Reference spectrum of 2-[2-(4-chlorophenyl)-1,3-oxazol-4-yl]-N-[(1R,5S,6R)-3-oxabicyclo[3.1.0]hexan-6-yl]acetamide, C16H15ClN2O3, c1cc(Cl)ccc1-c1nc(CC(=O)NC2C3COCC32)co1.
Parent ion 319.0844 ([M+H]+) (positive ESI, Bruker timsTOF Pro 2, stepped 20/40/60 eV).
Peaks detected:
LARGE (above 30% of base peak)	137.016 220.017 100.077 319.085
MEDIUM (5-30%)	192.022 164.027 102.047 138.997 83.050 101.039 111.001 301.075
CCS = 178.6
